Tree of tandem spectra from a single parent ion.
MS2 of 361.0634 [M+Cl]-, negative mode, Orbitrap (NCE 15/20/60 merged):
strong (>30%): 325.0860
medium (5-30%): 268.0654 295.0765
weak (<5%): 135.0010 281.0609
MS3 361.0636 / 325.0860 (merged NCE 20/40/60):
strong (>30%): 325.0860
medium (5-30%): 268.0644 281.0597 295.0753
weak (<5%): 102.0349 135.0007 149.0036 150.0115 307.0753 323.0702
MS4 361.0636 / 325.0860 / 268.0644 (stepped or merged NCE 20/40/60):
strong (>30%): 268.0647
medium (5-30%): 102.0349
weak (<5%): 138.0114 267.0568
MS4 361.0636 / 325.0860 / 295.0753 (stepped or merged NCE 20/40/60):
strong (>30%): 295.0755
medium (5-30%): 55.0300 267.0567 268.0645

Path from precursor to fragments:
C17H15Cl2N4O-, minus ClH gives C17H14ClN4O-, minus C2H3NO gives C15H11ClN3-
C17H15Cl2N4O-, minus ClH gives C17H14ClN4O-, minus CH2O gives C16H12ClN4-
1. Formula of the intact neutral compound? C17H15ClN4O
2. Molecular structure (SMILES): c1cc(-c2nnc(-c3ccccc3)nc2NCCO)ccc1Cl
